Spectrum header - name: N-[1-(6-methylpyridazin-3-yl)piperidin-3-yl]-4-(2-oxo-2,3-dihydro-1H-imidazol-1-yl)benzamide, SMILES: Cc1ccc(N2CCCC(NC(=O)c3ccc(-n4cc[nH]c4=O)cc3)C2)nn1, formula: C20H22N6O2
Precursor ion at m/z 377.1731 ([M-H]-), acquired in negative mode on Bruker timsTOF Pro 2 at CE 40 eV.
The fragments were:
377.1729 100 C20H21N6O2-
295.1561 47 C17H19N4O-
322.1677 32
267.1500 24
120.0455 11 C7H6NO-
108.0567 9 C5H6N3-
159.0566 8 C9H7N2O-
294.1619 8
334.1690 5
147.0563 4
104.0510 4 C7H6N-
320.1510 3
349.1755 3
350.1638 2 C19H20N5O2-
213.1034 2
157.0391 2
CCS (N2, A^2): 193.4
